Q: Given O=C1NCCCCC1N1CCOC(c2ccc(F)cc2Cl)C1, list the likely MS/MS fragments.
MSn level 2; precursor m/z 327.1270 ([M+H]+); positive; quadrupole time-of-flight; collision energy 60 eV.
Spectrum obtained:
TALL (>30%): 148.056 84.081. MEDIUM (5-30%): 184.033 182.017 157.022 155.006 143.006 137.016 136.056 123.092 121.045 112.077 102.047 101.039 82.066 72.045. SHORT (<5%): 162.071 126.092 109.045 95.062.
CCS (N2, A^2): 175.3
